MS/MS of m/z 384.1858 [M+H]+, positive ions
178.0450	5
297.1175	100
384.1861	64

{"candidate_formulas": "C20H25N5OS (+1.4 ppm), C11H26ClN9O4 (-2.9 ppm), C15H25F4N5S (+4.8 ppm), C16H31ClFN3O2S (-6.3 ppm); 66 CHNOPSFCl formulas within 10 ppm", "formula": "C20H25N5OS", "neutral_losses": "C4H9NO (morpholine) to 297.1175", "groups": "tertiary amine, aniline nitrogen, benzene ring, morpholine, pyrazole, thiazole", "name": "N-{[4-(1-methyl-1H-pyrazol-4-yl)-1,3-thiazol-2-yl]methyl}-4-[2-(morpholin-4-yl)ethyl]aniline", "smiles": "Cn1cc(-c2csc(CNc3ccc(CCN4CCOCC4)cc3)n2)cn1", "instrument": "Bruker timsTOF Pro 2", "collision_energy": "20 eV", "ccs": "185.6"}
